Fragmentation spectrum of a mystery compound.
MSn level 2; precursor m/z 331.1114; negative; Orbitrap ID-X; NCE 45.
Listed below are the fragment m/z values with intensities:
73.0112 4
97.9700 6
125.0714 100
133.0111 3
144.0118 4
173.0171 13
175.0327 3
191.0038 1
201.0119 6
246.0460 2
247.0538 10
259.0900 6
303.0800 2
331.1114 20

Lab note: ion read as [M-H]-, so M = 331.1114 + 1.0073 = 332.1187 Da.
With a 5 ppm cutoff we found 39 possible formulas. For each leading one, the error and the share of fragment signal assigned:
C11H21N6O2PS +0.7 ppm, 95%
C17H20N2O3S -2.4 ppm, 100%
C8H22FN6O3PS -2.7 ppm, 98%
Coverage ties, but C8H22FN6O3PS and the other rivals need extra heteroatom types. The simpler C17H20N2O3S is right (-2.4 ppm; RDBE 9).
Annotated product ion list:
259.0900 C14H15N2OS-, loss of C3H4O2
247.0538 C12H11N2O2S-, loss of C5H8O
201.0119 C10H5N2OS-, loss of C7H14O2
175.0327 C9H7N2S-, loss of C8H12O3
173.0171 C9H5N2S-, loss of C8H14O3
Candidate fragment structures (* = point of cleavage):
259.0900 *c1sc(NC(=O)CCCC)nc1-c1ccccc1
247.0538 *Nc1nc(-c2ccccc2)c(C(=O)OCC)s1
175.0327 *Nc1nc(-c2ccccc2)c(*)s1
173.0171 *Nc1nc(-c2ccccc2)c(*)s1
In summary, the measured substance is CCCCC(=O)Nc1nc(-c2ccccc2)c(C(=O)OCC)s1, of composition C17H20N2O3S.
